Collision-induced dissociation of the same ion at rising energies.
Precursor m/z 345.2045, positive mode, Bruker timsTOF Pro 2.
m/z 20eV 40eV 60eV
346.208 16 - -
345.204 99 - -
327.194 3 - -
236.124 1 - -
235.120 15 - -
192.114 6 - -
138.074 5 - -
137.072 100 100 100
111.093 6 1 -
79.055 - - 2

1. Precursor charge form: [M+H]+
2. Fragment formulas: 235.120 C11H15N4O2+, 137.072 C7H9N2O+
3. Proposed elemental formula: C17H24N6O2
4. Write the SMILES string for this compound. n1[nH]c(C2CCC(CNC(=O)c3c(C)nn(C)c3C)O2)nc1C1CC1
